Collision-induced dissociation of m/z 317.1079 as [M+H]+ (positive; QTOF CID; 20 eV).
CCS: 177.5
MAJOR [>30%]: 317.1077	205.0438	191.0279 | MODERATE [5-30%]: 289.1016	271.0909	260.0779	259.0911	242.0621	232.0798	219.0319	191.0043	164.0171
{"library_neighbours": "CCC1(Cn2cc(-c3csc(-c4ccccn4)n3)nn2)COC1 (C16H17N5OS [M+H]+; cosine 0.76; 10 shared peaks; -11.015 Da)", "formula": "C15H16N4O2S", "rdbe": "10", "smiles": "CCC1(Cn2cc(-c3csc(-c4ccoc4)n3)nn2)COC1"}
